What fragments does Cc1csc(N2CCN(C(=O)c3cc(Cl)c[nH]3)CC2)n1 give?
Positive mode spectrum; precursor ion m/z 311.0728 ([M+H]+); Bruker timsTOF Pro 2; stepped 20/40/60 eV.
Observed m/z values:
tall [30-100%]: 141.0487 [C6H9N2S+] / 184.0909 [C8H14N3S+]
medium [5-30%]: 114.0376 / 127.9901 [C5H3ClNO+] / 311.0736 [C13H16ClN4OS+]
short [0-5%]: 70.0655 [C4H8N+] / 73.0110 / 99.9951 [C4H3ClN+] / 115.0329 [C4H7N2S+] / 167.0641 [C8H11N2S+] / 210.0700 [C9H12N3OS+]
Ion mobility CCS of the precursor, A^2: 174.2
